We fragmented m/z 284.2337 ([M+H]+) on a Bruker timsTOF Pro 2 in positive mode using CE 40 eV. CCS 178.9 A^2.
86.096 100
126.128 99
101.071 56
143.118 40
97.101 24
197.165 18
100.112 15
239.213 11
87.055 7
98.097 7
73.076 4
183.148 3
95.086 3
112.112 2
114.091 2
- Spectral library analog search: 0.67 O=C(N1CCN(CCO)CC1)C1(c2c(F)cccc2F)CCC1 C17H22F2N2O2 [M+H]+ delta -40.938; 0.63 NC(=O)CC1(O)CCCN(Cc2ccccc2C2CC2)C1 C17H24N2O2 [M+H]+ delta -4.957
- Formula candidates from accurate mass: C15H29N3O2 (+1.6 ppm), C8H26FN9O (+7.0 ppm)
- Formula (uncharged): C15H29N3O2
- Which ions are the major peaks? 239.213 C14H27N2O+; 197.165 C11H21N2O+; 143.118 C7H15N2O+; 126.128 C8H16N+; 101.071 C4H9N2O+; 100.112 C6H14N+; 97.101 C7H13+; 86.096 C5H12N+
- Substructure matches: amide, tertiary amine
- Can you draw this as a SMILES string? CCCCN(CC(N)=O)CC(=O)NC1CCC(C)CC1
